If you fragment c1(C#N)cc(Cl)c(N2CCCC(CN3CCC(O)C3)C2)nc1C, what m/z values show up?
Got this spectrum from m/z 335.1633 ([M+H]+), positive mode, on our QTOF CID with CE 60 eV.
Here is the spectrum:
[206.0472, 6]; [194.0488, 100] C9H9ClN3+
[180.0333, 26] C8H7ClN3+; [170.0714, 11]
[168.0330, 9] C7H7ClN3+; [167.0378, 22] C8H8ClN2+
[166.0298, 5]; [165.0217, 7] C8H6ClN2+
[158.0715, 5] C9H8N3+; [153.0225, 28] C7H6ClN2+
[151.0079, 16] C7H4ClN2+; [131.0608, 5] C8H7N2+
[123.9962, 20] C6H3ClN+; [118.0542, 6]
[100.0770, 64] C5H10NO+; [82.0664, 13] C5H8N+
CCS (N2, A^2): 177.8
